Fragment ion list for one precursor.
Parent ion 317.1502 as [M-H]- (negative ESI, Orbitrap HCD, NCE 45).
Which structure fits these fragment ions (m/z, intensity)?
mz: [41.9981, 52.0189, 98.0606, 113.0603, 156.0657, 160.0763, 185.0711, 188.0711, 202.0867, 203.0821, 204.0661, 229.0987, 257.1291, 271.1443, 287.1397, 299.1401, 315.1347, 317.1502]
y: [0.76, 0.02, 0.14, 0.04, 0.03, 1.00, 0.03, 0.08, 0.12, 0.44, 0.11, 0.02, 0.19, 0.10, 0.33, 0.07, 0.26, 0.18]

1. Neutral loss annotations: CH2O (formaldehyde) to 287.1397
2. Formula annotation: C17H22N2O4
3. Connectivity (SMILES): O1CCC(CO)(NC(=O)c2cccc(N3CCCC3=O)c2)CC1
